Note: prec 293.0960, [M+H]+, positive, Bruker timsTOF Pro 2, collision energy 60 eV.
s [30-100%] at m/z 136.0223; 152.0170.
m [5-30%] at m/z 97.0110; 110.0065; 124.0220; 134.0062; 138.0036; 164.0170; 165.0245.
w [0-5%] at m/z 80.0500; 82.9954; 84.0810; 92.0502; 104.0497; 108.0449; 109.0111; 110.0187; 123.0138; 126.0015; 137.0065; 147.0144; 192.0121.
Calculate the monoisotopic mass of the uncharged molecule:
292.0882
Candidate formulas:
C14H16N2O3S (+1.9 ppm), C12H13FN6S (-6.6 ppm), C14H16F4S (-7.4 ppm); 46 CHNOPSFCl formulas within 10 ppm
Give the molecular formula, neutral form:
C14H16N2O3S
Which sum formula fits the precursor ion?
C14H17N2O3S+
Major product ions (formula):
165.0245 C8H7NOS+; 164.0170 C8H6NOS+; 152.0170 C7H6NOS+; 136.0223 C7H6NS+; 134.0062 C7H4NS+; 124.0220 C6H6NS+; 80.0500 C5H6N+
SMILES:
O=C(Cn1ccc(=O)c2sccc21)NCC1CCCO1
What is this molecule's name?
2-{7-oxo-4H,7H-thieno[3,2-b]pyridin-4-yl}-N-[(oxolan-2-yl)methyl]acetamide
